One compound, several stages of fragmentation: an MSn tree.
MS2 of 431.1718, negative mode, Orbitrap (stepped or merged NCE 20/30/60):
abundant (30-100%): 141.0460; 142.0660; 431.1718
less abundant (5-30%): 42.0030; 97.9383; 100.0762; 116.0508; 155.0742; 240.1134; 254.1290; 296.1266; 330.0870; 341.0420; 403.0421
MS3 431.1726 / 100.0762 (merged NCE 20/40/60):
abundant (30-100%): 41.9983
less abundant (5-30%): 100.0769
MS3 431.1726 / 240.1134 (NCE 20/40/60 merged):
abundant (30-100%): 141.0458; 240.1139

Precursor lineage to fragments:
C24H23N4O4-, minus C10H9NO3 gives C14H14N3O-
How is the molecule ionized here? [M-H]-
State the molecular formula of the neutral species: C24H24N4O4
Q: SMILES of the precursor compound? n1nc(-c2cc3ccccc3n2CC(=O)NCc2ccc3c(c2)OCO3)oc1CC(C)C
